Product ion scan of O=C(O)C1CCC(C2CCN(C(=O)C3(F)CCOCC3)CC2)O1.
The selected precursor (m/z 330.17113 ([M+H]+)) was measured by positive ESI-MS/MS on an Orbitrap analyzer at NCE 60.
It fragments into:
+++ (over 30%): [55.05428 [C4H7+]	110.06013 [C6H8NO+]]
++ (5 to 30%): [53.03864 [C4H5+]	56.04955 [C3H6N+]	67.05425 [C5H7+]	69.03348 [C4H5O+]	82.06516 [C5H8N+]	83.04917 [C5H7O+]	87.04407 [C4H7O2+]	91.05428 [C7H7+]	93.06995 [C7H9+]	98.06013 [C5H8NO+]	121.02855 [C7H5O2+]	122.09654 [C8H12N+]	164.10725 [C10H14NO+]	166.12288 [C10H16NO+]	212.12869	234.14943	252.15988 [C14H22NO3+]	280.15503]
